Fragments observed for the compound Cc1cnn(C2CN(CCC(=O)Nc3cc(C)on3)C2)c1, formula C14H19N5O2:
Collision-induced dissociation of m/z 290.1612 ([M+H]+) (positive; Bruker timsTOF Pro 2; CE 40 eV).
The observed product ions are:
strong (>30%): 99.055 111.056 68.049 153.066 121.076
medium (5-30%): 135.056 125.035 150.103
